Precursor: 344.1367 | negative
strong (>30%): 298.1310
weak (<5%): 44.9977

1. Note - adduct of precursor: [M+HCOO]-
2. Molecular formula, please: C15H17N5O2
3. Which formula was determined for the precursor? C16H18N5O4-
4. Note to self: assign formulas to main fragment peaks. 298.1310 C15H16N5O2-
5. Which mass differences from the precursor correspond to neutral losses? CH2O2 (formic acid from the adduct) to 298.1310
6. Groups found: amide; pyridine; piperidine; imidazole
7. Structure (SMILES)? NC(=O)c1ccc(C(=O)N2CCCC(c3ncc[nH]3)C2)cn1
8. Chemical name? 5-[3-(1H-imidazol-2-yl)piperidine-1-carbonyl]pyridine-2-carboxamide
9. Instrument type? Orbitrap ID-X
10. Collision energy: 20% (normalized)
